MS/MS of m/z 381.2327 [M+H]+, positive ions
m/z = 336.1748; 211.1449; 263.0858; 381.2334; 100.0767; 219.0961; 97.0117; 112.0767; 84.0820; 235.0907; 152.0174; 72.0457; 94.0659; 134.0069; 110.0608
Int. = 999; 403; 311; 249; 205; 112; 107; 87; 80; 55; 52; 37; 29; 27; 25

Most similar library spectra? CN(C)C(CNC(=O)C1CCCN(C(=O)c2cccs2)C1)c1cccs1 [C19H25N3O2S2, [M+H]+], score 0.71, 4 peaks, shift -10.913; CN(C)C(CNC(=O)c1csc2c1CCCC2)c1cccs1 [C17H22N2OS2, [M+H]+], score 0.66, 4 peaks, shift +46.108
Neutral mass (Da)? 380.2246
Candidate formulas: C20H38Cl2O2 (+1.4 ppm), C19H32N4O2S (+2.2 ppm), C16H30F2N4O4 (+5.0 ppm), C20H33N2O3P (+6.7 ppm), C17H31F3N4S (+8.6 ppm); 40 CHNOPSFCl formulas within 10 ppm
What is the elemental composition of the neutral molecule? C19H32N4O2S
Fragment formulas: 336.1748 C17H26N3O2S+; 263.0858 C13H15N2O2S+; 219.0961 C12H15N2S+; 211.1449 C11H19N2O2+; 112.0767 C6H10NO+; 100.0767 C5H10NO+; 97.0117 C5H5S+; 84.0820 C5H10N+
So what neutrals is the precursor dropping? C2H7N (dimethylamine or ethylamine) to 336.1748
Characteristic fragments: 84.0820 = tetrahydropyridinium (piperidine type)
Identity: N3-[2-(dimethylamino)-2-(thiophen-2-yl)ethyl]-N1,N1-diethylpiperidine-1,3-dicarboxamide
What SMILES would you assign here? CCN(CC)C(=O)N1CCCC(C(=O)NCC(c2cccs2)N(C)C)C1
Which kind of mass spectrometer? Bruker timsTOF Pro 2
Which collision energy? 20/40/60 eV combined
CCS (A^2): 188.6
